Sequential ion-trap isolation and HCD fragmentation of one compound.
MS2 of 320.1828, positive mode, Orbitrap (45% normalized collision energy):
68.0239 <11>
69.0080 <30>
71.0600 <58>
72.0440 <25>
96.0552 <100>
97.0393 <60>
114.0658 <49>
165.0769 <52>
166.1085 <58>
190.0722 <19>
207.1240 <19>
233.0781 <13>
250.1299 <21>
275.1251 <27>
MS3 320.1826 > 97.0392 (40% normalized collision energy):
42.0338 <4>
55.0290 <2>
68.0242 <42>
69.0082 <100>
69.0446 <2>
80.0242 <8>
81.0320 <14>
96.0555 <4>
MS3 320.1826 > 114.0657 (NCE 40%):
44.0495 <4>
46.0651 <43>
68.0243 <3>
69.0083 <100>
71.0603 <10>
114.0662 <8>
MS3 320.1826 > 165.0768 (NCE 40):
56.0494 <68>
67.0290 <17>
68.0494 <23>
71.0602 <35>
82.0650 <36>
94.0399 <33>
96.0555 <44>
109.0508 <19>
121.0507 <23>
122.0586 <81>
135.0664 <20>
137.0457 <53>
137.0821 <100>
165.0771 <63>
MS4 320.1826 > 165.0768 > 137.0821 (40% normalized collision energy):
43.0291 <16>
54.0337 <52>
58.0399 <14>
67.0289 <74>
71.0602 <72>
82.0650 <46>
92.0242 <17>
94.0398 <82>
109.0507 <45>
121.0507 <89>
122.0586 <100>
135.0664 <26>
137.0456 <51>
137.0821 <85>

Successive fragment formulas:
C14H22N7O2+ -(C10H17N5O)-> C4H5N2O+
C14H22N7O2+ -(C7H13N3O)-> C7H9N4O+ -(CO)-> C6H9N4+
ADDUCT	[M+H]+
FORMULA	C14H21N7O2
SMILES	c1(N(C)C)nc(NCC)nc(Oc2ccc(OCCC)nn2)n1
